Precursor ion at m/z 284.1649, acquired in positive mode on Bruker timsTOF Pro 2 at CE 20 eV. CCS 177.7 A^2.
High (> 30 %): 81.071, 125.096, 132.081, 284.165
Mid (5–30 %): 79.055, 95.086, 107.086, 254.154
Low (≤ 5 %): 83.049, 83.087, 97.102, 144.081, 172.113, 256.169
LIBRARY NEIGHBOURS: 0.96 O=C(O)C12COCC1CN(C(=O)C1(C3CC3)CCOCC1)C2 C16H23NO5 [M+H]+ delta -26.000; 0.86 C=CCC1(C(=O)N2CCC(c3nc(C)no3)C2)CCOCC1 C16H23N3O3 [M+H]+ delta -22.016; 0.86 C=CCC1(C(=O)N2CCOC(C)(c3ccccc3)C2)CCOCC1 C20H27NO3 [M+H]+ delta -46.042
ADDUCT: [M+H-NH3]+
CANDIDATE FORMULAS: C18H24N2O2 (+1.3 ppm), C13H25ClN6 (+4.2 ppm), C13H24F4N2O (+5.7 ppm); 17 CHNOPSFCl formulas within 10 ppm
FORMULA: C18H24N2O2
FRAGMENTS: 132.081 C9H10N+; 125.096 C8H13O+; 81.071 C6H9+
SMILES: NC1c2ccccc2CC1NC(=O)C1(C2CC2)CCOCC1
